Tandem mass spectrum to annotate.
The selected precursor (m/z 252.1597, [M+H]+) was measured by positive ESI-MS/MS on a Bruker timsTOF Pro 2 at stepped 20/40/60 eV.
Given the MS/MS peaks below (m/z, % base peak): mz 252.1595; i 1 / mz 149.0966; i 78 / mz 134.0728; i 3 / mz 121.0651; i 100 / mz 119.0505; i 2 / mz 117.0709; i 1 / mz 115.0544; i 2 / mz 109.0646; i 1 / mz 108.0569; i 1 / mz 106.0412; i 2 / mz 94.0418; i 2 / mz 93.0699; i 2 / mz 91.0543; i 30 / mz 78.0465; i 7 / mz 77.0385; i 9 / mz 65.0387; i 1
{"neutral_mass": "251.1521", "fragments": "149.0966 C10H13O+; 134.0728 C9H10O+; 121.0651 C8H9O+; 91.0543 C7H7+; 78.0465 C6H6+; 77.0385 C6H5+", "formula": "C14H21NO3", "groups": "carboxylic acid, methoxy, tertiary amine, benzene ring", "smiles": "N(CC)(CC(=O)O)C(C)Cc1ccc(OC)cc1"}
